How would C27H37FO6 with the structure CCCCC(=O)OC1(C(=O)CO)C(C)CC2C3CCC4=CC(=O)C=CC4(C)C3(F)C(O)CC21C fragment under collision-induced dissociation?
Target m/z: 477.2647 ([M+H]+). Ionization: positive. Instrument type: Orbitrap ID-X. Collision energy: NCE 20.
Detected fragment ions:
147.0800	20	C10H11O+
153.0903	21	C9H13O2+
167.1060	14	C10H15O2+
171.0798	15	C12H11O+
185.0955	19	C13H13O+
187.0746	12	C12H11O2+
277.1583	16
279.1742	100
291.1741	19
319.1689	26	C22H23O2+
337.1796	26	C22H25O3+
355.1896	21	C22H27O4+
